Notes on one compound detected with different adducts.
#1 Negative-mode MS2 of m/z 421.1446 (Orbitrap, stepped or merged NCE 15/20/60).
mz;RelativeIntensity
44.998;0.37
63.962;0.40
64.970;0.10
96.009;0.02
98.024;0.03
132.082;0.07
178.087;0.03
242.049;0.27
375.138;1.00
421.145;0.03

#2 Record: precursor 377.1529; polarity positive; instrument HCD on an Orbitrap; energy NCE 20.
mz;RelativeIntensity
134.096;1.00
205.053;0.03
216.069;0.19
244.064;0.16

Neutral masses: 376.1464 from 421.1446 as [M+HCOO]-, 376.1456 from 377.1529 as [M+H]+.
1. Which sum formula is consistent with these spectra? C19H24N2O4S
2. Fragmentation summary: from the [M+H]+ precursor, 244.064 C10H14NO4S+; 216.069 C9H14NO3S+; 134.096 C9H12N+
3. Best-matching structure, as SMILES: O=C(NCC(=O)N1CCCc2ccccc21)C1CC12CCS(=O)(=O)CC2
